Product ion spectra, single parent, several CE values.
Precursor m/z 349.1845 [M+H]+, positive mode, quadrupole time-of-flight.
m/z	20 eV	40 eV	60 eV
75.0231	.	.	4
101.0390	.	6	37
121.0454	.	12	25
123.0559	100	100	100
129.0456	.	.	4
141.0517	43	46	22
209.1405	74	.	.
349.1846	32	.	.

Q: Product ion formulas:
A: 209.1405 C10H17N4O+; 141.0517 C8H7F2+; 123.0559 C6H7N2O+; 121.0454 C8H6F+; 101.0390 C8H5+
Q: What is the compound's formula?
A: C18H22F2N4O
Q: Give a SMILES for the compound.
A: Cc1c(C(=O)N2CCN(C(C)c3ccc(F)cc3F)CC2)cnn1C
